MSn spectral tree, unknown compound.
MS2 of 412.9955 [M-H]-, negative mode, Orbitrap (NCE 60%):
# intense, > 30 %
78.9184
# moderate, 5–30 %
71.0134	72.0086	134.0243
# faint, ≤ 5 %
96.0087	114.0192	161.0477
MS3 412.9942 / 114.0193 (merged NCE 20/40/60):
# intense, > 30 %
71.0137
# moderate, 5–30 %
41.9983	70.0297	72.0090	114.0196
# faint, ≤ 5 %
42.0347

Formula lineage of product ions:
C16H12BrF2N2O4-, minus C12H8BrF2NO gives C4H4NO3-
1. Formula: C16H13BrF2N2O4
2. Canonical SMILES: NC(CC(=O)Nc1ccc(Oc2cc(F)c(F)cc2Br)cc1)C(=O)O
